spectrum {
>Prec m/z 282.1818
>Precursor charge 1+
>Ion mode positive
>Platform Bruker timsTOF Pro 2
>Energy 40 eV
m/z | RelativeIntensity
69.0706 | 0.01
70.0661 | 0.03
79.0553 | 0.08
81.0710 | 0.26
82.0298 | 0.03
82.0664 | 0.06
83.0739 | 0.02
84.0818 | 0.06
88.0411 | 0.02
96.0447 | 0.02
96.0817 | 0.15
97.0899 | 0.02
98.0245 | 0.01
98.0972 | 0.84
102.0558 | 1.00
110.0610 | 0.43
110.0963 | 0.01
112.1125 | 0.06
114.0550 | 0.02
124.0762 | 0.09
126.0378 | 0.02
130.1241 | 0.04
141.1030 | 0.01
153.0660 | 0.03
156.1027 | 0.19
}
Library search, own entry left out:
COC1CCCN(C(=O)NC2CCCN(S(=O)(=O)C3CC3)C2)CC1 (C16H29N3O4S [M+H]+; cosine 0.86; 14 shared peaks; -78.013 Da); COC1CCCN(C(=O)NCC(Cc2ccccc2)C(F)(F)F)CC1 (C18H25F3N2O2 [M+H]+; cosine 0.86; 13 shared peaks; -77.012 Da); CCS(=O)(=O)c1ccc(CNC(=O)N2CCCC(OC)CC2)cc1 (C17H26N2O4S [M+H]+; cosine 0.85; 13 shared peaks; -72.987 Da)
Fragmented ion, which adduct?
[M+H]+
Which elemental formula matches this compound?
C14H23N3O3
Which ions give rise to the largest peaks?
156.1027 C8H14NO2+, 124.0762 C7H10NO+, 110.0610 C6H8NO+, 98.0972 C6H12N+, 96.0817 C6H10N+, 82.0664 C5H8N+, 81.0710 C6H9+, 79.0553 C6H7+
Which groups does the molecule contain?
methoxy, urea
Structure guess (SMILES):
COC1CCCN(C(=O)NCCc2cc(C)no2)CC1
